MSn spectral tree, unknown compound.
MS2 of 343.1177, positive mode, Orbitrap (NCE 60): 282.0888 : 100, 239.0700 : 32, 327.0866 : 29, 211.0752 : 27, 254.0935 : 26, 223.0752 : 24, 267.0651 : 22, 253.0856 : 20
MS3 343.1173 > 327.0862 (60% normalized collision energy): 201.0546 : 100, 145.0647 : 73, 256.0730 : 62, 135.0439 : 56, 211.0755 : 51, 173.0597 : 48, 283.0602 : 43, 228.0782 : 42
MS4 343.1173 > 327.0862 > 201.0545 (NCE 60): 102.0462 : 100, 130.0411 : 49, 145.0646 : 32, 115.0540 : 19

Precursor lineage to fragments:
C19H19O6+ -(CH4)-> C18H15O6+ -(C6H6O3)-> C12H9O3+
Which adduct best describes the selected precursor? [M+H]+
Empirical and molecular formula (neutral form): C19H18O6
Propose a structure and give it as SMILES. COc1ccc(-c2oc3cc(OC)cc(OC)c3c(=O)c2OC)cc1
Assigned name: Tetramethylkaempferol
In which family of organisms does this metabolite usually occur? Zingiberaceae
